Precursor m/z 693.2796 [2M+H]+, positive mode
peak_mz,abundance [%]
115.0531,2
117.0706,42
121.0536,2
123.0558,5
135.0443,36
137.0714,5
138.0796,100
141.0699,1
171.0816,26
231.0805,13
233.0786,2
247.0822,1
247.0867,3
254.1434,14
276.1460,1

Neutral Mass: 346.1351
Formula: C18H22N2O3S
Fragments: 138.0796 C7H10N2O+, 137.0714 C7H9N2O+, 117.0706 C9H9+
Groups: methoxy; aniline nitrogen; sulfonamide; benzene ring
Smiles: C1CC(Nc2ccc(NS(=O)(=O)CC)c(OC)c2)c2ccccc21
Name: N-{4-[(2,3-dihydro-1H-inden-1-yl)amino]-2-methoxyphenyl}ethane-1-sulfonamide
Instrument: Bruker timsTOF Pro 2
Collision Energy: 60 eV
Ccs: 252.2
